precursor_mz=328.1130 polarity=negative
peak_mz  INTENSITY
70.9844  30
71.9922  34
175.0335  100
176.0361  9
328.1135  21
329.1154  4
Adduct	[M-H]-
Neutral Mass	329.1198
Candidate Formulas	C9H21ClFN7OS (+0.6 ppm), C17H19N3O2S (+1.5 ppm), C14H20FN3O3S (-2.0 ppm), C13H19N3O7 (-6.1 ppm), C17H16FN3O3 (+8.2 ppm); 52 CHNOPSFCl formulas within 10 ppm
Formula	C17H19N3O2S
Fragments	175.0335 C9H7N2S-
Smiles	O=C(Nc1csnc1-c1ccccc1)NC1CCOC1C1CC1
Instrument	Bruker timsTOF Pro 2
Collision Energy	stepped 20/40/60 eV
Ccs	180.6
